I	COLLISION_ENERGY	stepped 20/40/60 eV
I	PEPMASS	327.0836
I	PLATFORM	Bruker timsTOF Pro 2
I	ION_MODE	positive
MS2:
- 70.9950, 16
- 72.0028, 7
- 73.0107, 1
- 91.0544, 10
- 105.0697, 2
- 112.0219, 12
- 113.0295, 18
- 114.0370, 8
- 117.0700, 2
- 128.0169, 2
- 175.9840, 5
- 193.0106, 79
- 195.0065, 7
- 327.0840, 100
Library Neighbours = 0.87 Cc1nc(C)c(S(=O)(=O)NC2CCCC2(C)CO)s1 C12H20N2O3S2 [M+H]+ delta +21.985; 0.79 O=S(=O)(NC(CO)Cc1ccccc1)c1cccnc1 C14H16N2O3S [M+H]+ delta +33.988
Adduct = [M+H]+
Formula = C14H18N2O3S2
Diagnostic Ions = 91.0544 = benzyl/tropylium
Smiles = Cc1nc(C)c(S(=O)(=O)NC(CO)Cc2ccccc2)s1
